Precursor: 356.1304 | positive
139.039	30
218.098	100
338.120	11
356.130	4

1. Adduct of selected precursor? [M+H]+
2. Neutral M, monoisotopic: 355.1220
3. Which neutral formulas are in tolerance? C14H24Cl2FN3O2 (+0.5 ppm), C21H14FN5 (-0.6 ppm), C15H21F4NO2S (+0.6 ppm), C18H23F2NS2 (-2.5 ppm), C20H18FNO4 (+3.2 ppm); 39 CHNOPSFCl formulas within 5 ppm
4. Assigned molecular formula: C20H18FNO4
5. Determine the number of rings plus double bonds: 12
6. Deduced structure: COc1cccc(-c2ccc(NC(=O)C3=C(C(=O)O)CCC3)c(F)c2)c1
7. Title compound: Vidofludimus
8. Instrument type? Orbitrap ID-X
9. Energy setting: 15% (normalized)
